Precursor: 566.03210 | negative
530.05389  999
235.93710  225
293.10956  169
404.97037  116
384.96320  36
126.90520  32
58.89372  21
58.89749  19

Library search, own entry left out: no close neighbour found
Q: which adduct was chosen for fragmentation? [M+Cl]-
Neutral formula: C21H21F3IN3O2
Substructure-indicative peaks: 126.90520 = iodide
Chemical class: Benzene and substituted derivatives / Benzoic acids and derivatives
Moieties: amide, alcohol, secondary amine, aniline nitrogen, benzene ring, piperidine, aryl fluoride
What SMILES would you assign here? O=C(c1ccc(F)c(F)c1Nc1ccc(I)cc1F)N1CC(O)(C2CCCCN2)C1
Putative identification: Cobimetinib
Instrument: Orbitrap ID-X
Collision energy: NCE 20
